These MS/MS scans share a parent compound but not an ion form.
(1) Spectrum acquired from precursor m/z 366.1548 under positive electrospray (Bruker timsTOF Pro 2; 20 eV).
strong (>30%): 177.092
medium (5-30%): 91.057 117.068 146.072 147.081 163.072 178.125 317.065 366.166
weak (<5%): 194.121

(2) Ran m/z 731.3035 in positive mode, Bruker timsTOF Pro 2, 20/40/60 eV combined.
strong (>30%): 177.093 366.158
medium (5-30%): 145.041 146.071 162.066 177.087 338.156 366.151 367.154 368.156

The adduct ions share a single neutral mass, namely 365.1475 from 366.1548 as [M+H]+; 365.1481 from 731.3035 as [2M+H]+.
Based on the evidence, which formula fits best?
C19H19N5O3
What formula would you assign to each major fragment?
from the [M+H]+ precursor, 177.092 C11H13O2+, 147.081 C10H11O+, 117.068 C9H9+
Structure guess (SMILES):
COc1cc2c(cc1OC)CN(C(=O)c1ccccc1-n1cnnn1)CC2
